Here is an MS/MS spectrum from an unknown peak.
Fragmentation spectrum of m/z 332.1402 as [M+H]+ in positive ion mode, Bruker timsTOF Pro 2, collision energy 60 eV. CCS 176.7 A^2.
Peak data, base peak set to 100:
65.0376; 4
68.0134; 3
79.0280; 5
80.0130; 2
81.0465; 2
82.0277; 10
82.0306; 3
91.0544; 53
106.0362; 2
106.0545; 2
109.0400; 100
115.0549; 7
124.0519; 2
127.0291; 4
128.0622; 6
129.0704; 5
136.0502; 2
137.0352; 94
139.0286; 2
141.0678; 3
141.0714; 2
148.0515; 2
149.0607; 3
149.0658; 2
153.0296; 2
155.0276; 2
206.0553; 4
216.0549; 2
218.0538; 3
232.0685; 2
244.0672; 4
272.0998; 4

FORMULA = C17H18FN3O3
SMILES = Cn1ncc(C(=O)O)c1C(=O)N1CC(F)C(Cc2ccccc2)C1
